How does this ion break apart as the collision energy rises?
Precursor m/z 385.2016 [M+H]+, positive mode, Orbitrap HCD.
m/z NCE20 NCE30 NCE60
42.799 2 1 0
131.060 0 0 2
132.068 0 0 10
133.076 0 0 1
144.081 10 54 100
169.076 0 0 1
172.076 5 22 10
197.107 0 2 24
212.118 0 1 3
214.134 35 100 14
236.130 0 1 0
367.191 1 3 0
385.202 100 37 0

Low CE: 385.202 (C24H25N4O+) most intense. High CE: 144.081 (C10H10N+) most intense.
1. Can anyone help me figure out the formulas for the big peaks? 214.134 C13H16N3+, 197.107 C13H13N2+, 172.076 C11H10NO+, 144.081 C10H10N+
2. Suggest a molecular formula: C24H24N4O
3. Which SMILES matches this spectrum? Cn1cc(CC(=O)N2CCC(c3ccc4cccnc4n3)CC2)c2ccccc21
